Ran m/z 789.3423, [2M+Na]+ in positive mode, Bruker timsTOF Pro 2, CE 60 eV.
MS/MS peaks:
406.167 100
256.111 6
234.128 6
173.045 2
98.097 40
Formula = C20H22FN5O2
Fragments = 256.111 C14H16FNNaO+; 98.097 C6H12N+
Smiles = Cn1cc(-c2nc(C3CCCCCN3C(=O)Cc3cccc(F)c3)no2)cn1
